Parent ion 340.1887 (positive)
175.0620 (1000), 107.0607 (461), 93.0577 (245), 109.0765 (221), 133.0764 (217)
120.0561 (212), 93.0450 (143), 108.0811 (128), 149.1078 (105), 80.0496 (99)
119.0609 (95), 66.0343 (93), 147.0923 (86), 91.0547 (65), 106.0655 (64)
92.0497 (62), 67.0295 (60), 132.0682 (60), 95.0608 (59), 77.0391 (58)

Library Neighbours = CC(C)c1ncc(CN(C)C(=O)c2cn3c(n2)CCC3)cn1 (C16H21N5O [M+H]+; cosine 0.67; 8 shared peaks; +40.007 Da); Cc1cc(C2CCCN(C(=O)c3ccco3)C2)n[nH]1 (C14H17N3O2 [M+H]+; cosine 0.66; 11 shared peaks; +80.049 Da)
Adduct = [M+H]+
Candidate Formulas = C17H21N7O (+2.0 ppm), C16H34ClNS2 (-2.1 ppm), C13H27ClFN5O2 (-6.8 ppm), C19H30ClNS (+7.9 ppm), C10H26N7O4P (+8.9 ppm); 34 CHNOPSFCl formulas within 10 ppm
Formula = C17H21N7O
Fragments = 175.0620 C8H7N4O+, 107.0607 C6H7N2+, 93.0577 C6H7N+
Smiles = Cc1cc(C)n2nc(C(=O)N3CCCC3c3cn(C)nc3C)nc2n1
Instrument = Bruker timsTOF Pro 2
Collision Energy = 60 eV
Ccs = 178.2
